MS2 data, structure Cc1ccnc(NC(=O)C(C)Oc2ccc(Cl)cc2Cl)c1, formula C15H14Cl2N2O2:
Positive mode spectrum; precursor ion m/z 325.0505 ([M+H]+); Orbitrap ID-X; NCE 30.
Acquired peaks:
325.0503	9
307.0399	3
164.0943	100
163.0865	5
135.0915	20
135.0551	8
109.0758	4
108.0680	33
